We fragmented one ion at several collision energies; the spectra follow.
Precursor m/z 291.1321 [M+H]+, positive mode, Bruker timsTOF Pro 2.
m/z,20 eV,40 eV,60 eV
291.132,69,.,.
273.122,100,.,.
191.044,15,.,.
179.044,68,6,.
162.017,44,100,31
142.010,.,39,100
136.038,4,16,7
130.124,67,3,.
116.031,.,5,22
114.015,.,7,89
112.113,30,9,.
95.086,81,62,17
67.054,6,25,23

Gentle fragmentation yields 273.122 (C13H16F3N2O+) as the main ion, while stronger fragmentation makes 142.010 (C6H2F2NO+) the main ion.
State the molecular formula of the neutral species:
C13H17F3N2O2
SMILES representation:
O=C(NCC1(CCO)CCC1)c1ccc(C(F)(F)F)[nH]1
